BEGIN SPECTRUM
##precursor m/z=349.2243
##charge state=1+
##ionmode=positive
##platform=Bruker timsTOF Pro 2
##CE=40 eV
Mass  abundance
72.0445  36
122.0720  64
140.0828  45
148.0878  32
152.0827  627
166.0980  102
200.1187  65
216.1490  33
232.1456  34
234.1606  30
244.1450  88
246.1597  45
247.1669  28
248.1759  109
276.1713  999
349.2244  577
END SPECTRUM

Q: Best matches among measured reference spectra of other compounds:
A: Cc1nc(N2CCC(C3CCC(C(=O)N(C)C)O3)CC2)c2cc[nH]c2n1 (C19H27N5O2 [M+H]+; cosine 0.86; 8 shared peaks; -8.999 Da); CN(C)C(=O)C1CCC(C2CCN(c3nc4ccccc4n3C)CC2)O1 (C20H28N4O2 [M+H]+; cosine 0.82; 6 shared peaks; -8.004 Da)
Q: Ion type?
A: [M+H]+
Q: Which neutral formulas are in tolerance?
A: C11H28N10OS (+0.6 ppm), C18H28N4O3 (+2.5 ppm), C13H29ClN8O (+5.0 ppm), C15H32N4O3S (-7.1 ppm), C13H26F2N8O (-7.9 ppm); 21 CHNOPSFCl formulas within 10 ppm
Q: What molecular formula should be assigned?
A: C18H28N4O3
Q: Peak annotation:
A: 276.1713 C15H22N3O2+, 248.1759 C14H22N3O+, 244.1450 C14H18N3O+, 166.0980 C8H12N3O+, 152.0827 C7H10N3O+
Q: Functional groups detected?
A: amide; methoxy; piperidine; pyrimidine
Q: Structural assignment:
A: COCc1cc(N2CCC(C3CCC(C(=O)N(C)C)O3)CC2)ncn1
